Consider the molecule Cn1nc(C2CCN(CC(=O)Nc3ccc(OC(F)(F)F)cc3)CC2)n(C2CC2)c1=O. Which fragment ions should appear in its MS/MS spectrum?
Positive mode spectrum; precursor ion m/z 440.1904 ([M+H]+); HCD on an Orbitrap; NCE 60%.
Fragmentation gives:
70.065 269 C4H8N+
96.080 308 C6H10N+
151.074 26
152.081 140 C7H10N3O+
192.113 999 C10H14N3O+
235.155 273 C12H19N4O+
